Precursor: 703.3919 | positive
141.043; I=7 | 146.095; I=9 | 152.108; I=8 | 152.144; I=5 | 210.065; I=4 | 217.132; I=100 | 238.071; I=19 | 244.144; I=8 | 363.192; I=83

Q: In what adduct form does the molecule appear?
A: [2M+Na]+
Q: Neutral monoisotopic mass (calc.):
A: 340.2012
Q: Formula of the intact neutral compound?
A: C18H24N6O
Q: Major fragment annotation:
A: 238.071 C10H9N5NaO+, 217.132 C11H18N2NaO+, 152.108 C9H14NO+, 146.095 C8H13NNa+, 141.043 C7H6N2Na+
Q: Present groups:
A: urea, benzene ring, piperidine
Q: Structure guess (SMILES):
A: CC(NC(=O)N1CCCC2CCCC21)c1nnnn1-c1ccccc1
Q: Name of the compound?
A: N-[1-(1-phenyl-1H-1,2,3,4-tetrazol-5-yl)ethyl]-octahydro-1H-cyclopenta[b]pyridine-1-carboxamide
Q: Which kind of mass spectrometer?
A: Bruker timsTOF Pro 2
Q: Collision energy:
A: 60 eV
Q: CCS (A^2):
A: 266.6
